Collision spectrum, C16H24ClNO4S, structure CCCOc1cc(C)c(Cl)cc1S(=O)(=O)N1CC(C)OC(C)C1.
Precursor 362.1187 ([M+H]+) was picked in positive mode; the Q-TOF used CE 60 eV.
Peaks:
    70.0651(66) = C4H8N+
    77.0385(76) = C6H5+
    97.0105(71)
    98.0965(61) = C6H12N+
    99.0000(43)
    109.0108(26)
    110.0185(25)
    112.0075(100)
    113.0151(52) = C6H6Cl+
    126.0135(24)
    129.0104(38)
    144.9875(42) = C6H6ClS+
    157.0054(27)
    160.9825(75) = C6H6ClOS+
CCS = 179.9
